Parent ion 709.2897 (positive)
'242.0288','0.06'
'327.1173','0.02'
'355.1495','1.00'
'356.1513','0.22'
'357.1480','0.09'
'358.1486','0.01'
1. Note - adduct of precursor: [2M+H]+
2. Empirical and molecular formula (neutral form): C17H23FN2O3S
3. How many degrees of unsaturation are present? 7
4. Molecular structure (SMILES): O=C(c1ccc(F)c(S(=O)(=O)N2CCC2)c1)N1CCCCCCC1
5. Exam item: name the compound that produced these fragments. 1-[3-(azetidine-1-sulfonyl)-4-fluorobenzoyl]azocane
6. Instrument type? Bruker timsTOF Pro 2
7. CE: stepped 20/40/60 eV
8. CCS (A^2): 255.4
